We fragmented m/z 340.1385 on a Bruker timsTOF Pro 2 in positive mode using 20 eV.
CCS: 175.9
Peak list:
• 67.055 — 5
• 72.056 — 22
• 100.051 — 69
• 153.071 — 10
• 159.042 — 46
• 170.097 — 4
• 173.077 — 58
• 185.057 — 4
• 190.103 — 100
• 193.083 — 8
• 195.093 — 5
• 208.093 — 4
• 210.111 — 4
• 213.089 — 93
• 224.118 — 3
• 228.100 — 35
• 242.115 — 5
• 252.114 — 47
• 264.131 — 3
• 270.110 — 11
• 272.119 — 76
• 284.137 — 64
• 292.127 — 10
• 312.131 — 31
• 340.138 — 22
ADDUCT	[M+H]+
NEUTRAL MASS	339.1307
FORMULA	C15H16F3N5O
RDBE	9
SMILES	O=C(Cn1cnnn1)NC1CCCC1c1ccccc1C(F)(F)F
